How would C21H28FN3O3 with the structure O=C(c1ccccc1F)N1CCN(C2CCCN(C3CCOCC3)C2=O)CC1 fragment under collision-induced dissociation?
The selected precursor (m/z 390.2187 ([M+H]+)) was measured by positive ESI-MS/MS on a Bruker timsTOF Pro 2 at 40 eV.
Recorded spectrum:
70.0653;0.04
84.0809;0.06
110.0968;0.15
123.0245;0.35
124.1128;0.03
138.1155;0.05
154.1232;1.00
156.1386;0.15
166.0668;0.17
192.0824;0.19
193.0808;0.05
225.1606;0.03
261.1404;0.93
263.1527;0.07
347.1755;0.02
390.2194;0.08
CCS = 199.6
